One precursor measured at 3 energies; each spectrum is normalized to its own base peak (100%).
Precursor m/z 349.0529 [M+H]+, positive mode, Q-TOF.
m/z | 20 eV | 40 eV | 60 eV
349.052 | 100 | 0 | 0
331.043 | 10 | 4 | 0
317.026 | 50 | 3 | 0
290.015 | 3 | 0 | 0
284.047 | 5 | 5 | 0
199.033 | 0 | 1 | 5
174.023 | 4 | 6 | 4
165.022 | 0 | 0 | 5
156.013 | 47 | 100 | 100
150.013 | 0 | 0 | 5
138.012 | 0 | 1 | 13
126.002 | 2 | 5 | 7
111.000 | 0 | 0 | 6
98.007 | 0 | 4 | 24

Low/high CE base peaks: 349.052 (C15H14ClN4O2S+) / 156.013 (C6H6NO2S+).
Fragmentation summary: 317.026 C14H10ClN4OS+; 156.013 C6H6NO2S+; 98.007 C4H4NS+. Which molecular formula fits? C15H13ClN4O2S. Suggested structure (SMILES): COCc1nc(C(=O)Nc2cnn(-c3ccccc3Cl)c2)cs1.
